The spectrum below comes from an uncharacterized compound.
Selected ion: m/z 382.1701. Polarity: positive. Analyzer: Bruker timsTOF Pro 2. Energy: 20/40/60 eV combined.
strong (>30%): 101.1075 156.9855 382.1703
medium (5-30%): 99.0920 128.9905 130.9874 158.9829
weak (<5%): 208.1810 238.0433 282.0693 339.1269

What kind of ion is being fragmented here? [M+H]+. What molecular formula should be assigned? C19H25ClFN3O2. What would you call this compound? 2-[1-(3-chloro-4-fluorobenzoyl)piperidin-4-yl]-1-(4-methylpiperazin-1-yl)ethan-1-one. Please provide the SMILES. CN1CCN(C(=O)CC2CCN(C(=O)c3ccc(F)c(Cl)c3)CC2)CC1.
